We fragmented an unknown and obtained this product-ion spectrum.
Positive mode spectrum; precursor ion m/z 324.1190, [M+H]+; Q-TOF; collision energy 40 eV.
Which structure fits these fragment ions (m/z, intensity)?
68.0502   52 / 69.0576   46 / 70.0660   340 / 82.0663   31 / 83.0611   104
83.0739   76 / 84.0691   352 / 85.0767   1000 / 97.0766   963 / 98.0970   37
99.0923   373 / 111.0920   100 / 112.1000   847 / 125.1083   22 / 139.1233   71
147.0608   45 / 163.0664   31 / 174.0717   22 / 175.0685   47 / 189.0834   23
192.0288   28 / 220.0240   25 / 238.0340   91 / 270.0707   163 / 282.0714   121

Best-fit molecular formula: C15H18FN3O2S
Which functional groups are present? tertiary amine; nitrile; sulfonamide; benzene ring; piperazine; aryl fluoride
Best-matching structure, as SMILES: N#Cc1c(F)cccc1S(=O)(=O)N1CCN(C2CCC2)CC1
